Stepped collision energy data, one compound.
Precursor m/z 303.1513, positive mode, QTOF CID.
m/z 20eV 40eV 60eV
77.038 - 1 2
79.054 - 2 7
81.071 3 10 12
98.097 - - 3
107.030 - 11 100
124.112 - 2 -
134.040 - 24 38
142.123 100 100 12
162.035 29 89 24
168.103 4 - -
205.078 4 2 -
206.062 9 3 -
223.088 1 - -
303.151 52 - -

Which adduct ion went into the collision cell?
[M+H]+
Which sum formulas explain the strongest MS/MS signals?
162.035 C9H5FNO+, 142.123 C8H16NO+, 134.040 C8H5FN+, 81.071 C6H9+
Write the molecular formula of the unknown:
C17H19FN2O2
Structural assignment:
O=C(c1cc2c(F)cccc2[nH]1)N1CCOC2CCCCC21
Proposed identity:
4-(4-fluoro-1H-indole-2-carbonyl)-octahydro-2H-1,4-benzoxazine
